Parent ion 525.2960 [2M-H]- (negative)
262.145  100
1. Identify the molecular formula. C15H21NO3
2. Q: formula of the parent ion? C30H41N2O6-
3. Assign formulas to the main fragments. 262.145 C15H20NO3-
4. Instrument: Bruker timsTOF Pro 2
5. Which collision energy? 20 eV
6. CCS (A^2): 226.8
